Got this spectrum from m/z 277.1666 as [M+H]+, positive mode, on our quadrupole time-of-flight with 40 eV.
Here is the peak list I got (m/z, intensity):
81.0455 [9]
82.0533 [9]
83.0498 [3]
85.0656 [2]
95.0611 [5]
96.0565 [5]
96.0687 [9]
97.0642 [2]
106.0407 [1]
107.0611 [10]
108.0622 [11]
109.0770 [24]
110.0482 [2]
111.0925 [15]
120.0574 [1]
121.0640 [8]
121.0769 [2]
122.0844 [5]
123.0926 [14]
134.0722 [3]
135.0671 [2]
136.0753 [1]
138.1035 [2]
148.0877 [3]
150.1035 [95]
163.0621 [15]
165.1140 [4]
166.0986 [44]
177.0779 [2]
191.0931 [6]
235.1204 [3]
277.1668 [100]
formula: C14H20N4O2
groups: imidazole
smiles: C1CC(c2nc(Cn3ccnc3CCC)no2)CCO1
name: 5-(oxan-4-yl)-3-[(2-propyl-1H-imidazol-1-yl)methyl]-1,2,4-oxadiazole
